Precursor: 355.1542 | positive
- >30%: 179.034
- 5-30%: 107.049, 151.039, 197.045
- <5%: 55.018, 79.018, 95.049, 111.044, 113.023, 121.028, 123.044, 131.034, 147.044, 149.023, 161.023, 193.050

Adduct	[M+H]+
Candidate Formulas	C12H24FN4O5P (+0.3 ppm), C21H22O5 (+0.6 ppm), C12H16F2N10O (-2.1 ppm), C9H22F4N6O2S (+2.3 ppm); 33 CHNOPSFCl formulas within 5 ppm
Formula	C21H22O5
Precursor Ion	C21H23O5+
Class	Flavonoids / Flavans
Np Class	Shikimates and Phenylpropanoids > Flavonoids
Smiles	O(C)c1cc(O)c(CC=C(C)C)c2c1C(=O)CC(c1ccc(O)cc1)O2
Name	Isoxanthohumol(Sophora)
Main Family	Cannabaceae
Instrument	Orbitrap ID-X
Collision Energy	NCE 60
